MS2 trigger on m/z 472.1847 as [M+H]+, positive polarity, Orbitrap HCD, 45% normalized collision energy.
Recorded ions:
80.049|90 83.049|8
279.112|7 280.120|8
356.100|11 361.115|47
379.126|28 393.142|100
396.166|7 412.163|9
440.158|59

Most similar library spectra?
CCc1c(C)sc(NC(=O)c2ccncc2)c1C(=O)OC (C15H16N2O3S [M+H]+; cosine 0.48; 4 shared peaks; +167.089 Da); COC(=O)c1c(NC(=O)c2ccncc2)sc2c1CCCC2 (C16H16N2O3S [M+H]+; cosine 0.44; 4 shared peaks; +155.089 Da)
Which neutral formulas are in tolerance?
C25H24F3N3O3 (+0.9 ppm), C20H22FN9O4 (-1.0 ppm), C20H33ClF2NO5P (+4.5 ppm); 126 CHNOPSFCl formulas within 5 ppm
Proposed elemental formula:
C25H24F3N3O3
Looking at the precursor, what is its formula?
C25H25F3N3O3+
Write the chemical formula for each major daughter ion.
440.158 C24H21F3N3O2+, 393.142 C20H20F3N2O3+, 80.049 C5H6N+
What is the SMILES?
COC(=O)C1=C(N)N(c2cccc(C(F)(F)F)c2)C2=C(C(=O)CC(C)(C)C2)C1c1cccnc1
